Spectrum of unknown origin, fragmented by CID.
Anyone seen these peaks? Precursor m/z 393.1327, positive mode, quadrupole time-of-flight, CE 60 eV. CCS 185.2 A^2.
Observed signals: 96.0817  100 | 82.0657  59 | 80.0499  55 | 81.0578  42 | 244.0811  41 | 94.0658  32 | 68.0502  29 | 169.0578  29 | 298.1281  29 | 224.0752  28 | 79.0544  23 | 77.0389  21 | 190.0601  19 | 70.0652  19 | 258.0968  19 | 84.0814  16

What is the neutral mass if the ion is [M+H]+? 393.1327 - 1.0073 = 392.1254 Da.
Mass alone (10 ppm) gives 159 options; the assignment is C14H19F3N6O2S, error +3.0 ppm, RDBE 7.
Fragments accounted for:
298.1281 C13H15F3N5+, loss of CH5NO2S
244.0811 C9H9F3N5+, loss of C5H11NO2S
96.0817 C6H10N+, loss of C8H10F3N5O2S
82.0657 C5H8N+, loss of C9H12F3N5O2S
80.0499 C5H6N+, loss of C9H14F3N5O2S
79.0544 C6H7+, loss of C8H13F3N6O2S
68.0502 C4H6N+, loss of C10H14F3N5O2S
Spectrum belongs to {1-[7,8-dimethyl-3-(trifluoromethyl)-[1,2,4]triazolo[4,3-b]pyridazin-6-yl]piperidin-4-yl}methanesulfonamide (C14H19F3N6O2S); structure given as Cc1c(N2CCC(CS(N)(=O)=O)CC2)nn2c(C(F)(F)F)nnc2c1C.
